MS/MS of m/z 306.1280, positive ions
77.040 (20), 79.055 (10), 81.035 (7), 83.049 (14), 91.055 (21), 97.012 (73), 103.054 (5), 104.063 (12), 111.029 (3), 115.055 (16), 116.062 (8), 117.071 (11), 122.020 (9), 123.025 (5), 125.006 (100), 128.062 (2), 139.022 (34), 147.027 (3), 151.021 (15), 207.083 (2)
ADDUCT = [M+H]+
FORMULA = C15H19N3O2S
DIAGNOSTIC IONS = 91.055 = benzyl/tropylium; 77.040 = phenyl
SMILES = O=S(=O)(Cc1c[nH]nn1)c1ccc(C2CCCCC2)cc1
NAME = 4-[(4-cyclohexylbenzenesulfonyl)methyl]-1H-1,2,3-triazole
INSTRUMENT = Bruker timsTOF Pro 2
COLLISION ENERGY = 60 eV
CCS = 184.0
